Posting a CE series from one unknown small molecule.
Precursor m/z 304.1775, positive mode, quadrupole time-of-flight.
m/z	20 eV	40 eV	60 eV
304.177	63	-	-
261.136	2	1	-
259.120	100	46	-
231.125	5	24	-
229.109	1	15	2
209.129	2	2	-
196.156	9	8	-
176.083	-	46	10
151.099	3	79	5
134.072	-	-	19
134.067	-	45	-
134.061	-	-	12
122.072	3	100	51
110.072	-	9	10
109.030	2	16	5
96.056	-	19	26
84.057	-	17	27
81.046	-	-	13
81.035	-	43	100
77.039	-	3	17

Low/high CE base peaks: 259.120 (C13H15N4O2+) / 81.035 (C5H5O+).
Adduct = [M+H]+
Fragments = 259.120 C13H15N4O2+, 231.125 C12H15N4O+, 229.109 C12H13N4O+, 176.083 C9H10N3O+, 151.099 C7H11N4+, 134.072 C7H8N3+, 134.061 C8H8NO+, 122.072 C6H8N3+
Formula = C15H21N5O2
Smiles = CN(C)CC1Cn2c(C)nnc2CN1C(=O)Cc1ccoc1
